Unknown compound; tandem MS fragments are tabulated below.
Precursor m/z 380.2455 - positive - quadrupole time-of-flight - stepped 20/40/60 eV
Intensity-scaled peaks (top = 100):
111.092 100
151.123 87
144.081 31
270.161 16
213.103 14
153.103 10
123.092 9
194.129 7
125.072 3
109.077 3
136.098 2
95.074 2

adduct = [M+H]+
formula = C22H29N5O
groups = urea, benzene ring, indole, pyrazole
smiles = CCC(NC(=O)N1CCCn2c(cc3ccccc32)C1)c1c(C)nn(C)c1C
